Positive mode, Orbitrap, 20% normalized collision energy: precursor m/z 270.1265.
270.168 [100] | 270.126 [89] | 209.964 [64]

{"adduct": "[M]+", "candidate_formulas": "C14H19FO4 (+1.2 ppm), C11H24Cl2N2O (+1.8 ppm), C15H15FN4 (-3.8 ppm); 12 CHNOPSFCl formulas within 5 ppm", "formula": "C15H15FN4"}
